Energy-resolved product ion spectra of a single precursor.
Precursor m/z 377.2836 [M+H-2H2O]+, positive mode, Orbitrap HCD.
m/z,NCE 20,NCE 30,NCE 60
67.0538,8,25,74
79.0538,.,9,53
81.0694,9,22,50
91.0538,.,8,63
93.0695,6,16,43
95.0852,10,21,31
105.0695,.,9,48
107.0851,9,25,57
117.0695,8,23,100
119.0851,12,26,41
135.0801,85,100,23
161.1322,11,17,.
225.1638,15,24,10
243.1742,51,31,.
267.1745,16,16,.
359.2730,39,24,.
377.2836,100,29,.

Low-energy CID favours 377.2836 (C27H37O+), whereas high-energy CID favours 117.0695 (C9H9+).
Deduce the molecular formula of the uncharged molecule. C27H40O3
Molecular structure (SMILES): CC(C=CC(O)C1CC1)C1CCC2C1(C)CCCC21C2CC3=C(CC(O)CC3O)C21
Identified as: suprasterol of calcipotriol
